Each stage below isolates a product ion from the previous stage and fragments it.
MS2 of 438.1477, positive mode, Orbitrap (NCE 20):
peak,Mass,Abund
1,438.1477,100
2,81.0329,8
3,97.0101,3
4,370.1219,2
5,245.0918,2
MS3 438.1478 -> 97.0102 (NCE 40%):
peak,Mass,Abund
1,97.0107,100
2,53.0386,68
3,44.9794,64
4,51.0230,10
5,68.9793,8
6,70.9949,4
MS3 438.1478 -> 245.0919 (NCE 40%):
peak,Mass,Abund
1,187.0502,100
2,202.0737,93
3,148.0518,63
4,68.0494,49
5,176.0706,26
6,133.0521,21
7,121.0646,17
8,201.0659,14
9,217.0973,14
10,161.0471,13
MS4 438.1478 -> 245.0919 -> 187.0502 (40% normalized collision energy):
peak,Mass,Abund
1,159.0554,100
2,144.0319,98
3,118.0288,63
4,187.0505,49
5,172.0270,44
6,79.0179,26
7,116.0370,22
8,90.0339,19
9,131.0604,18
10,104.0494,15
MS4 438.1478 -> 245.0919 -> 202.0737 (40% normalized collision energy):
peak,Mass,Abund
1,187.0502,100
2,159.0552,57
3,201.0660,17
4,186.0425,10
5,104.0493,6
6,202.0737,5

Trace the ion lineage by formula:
C23H24N3O4S+ -(C18H19N3O4)-> C5H5S+
C23H24N3O4S+ -(C10H11NOS)-> C13H13N2O3+ -(C3H6O)-> C10H7N2O2+
C23H24N3O4S+ -(C10H11NOS)-> C13H13N2O3+ -(C2H3O)-> C11H10N2O2+
Ionization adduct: [M+H]+. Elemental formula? C23H23N3O4S. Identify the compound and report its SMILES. COc1ccc(OC)c(-c2cc(C(=O)N(Cc3ccsc3)Cc3ccco3)n(C)n2)c1.
